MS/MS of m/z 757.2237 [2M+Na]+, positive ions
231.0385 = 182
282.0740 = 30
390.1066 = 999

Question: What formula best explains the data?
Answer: C19H17N3O5
Question: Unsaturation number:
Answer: 13
Question: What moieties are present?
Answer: carboxylic acid; amide; benzene ring; furan
Question: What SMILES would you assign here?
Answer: O=C(O)C1Cc2ccccc2CN1C(=O)CCc1nc(-c2ccco2)no1
Question: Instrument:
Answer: Bruker timsTOF Pro 2
Question: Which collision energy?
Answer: 40 eV
Question: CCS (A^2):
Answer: 244.0
